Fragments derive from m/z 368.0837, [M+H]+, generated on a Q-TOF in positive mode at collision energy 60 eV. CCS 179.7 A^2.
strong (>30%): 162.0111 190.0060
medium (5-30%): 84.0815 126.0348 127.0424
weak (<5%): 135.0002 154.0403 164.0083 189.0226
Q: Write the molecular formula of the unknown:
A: C16H18ClN3O3S
Q: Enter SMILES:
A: CS(=O)(=O)N1CCCC1CNC(=O)c1cc(Cl)cc2cccnc12
Q: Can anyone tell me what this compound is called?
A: 6-chloro-N-{[(2R)-1-methanesulfonylpyrrolidin-2-yl]methyl}quinoline-8-carboxamide
